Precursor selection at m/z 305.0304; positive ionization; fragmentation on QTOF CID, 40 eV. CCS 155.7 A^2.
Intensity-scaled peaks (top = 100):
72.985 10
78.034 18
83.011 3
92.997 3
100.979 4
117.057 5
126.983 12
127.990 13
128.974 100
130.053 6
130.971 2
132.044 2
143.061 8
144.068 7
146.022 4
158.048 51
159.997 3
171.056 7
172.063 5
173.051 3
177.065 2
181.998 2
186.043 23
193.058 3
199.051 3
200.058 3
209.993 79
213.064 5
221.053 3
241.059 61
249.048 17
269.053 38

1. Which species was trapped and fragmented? [M+H]+
2. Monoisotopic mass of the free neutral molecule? 304.0226
3. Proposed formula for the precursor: C12H9ClF3N2O2+
4. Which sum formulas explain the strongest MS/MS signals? 241.059 C11H8F3N2O+, 209.993 C7H4ClF3NO+, 128.974 C5H2ClO2+
5. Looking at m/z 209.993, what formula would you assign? C7H4ClF3NO+
6. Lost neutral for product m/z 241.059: CHClO
7. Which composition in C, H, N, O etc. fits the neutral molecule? C12H8ClF3N2O2
8. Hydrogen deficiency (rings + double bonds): 8
9. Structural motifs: amide, pyridine, furan, trifluoromethyl, aryl chloride
10. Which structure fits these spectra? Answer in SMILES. O=C(c1ccc(Cl)o1)N(CC(F)(F)F)c1ccccn1
11. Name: 5-chloro-N-(pyridin-2-yl)-N-(2,2,2-trifluoroethyl)furan-2-carboxamide
